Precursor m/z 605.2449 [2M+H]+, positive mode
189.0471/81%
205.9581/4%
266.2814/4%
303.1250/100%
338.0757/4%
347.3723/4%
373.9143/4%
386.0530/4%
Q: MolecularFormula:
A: C15H15FN4O2
Q: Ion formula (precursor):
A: C30H31F2N8O4+
Q: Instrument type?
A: Bruker timsTOF Pro 2
Q: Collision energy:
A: 20/40/60 eV combined
Q: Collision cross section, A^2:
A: 234.0
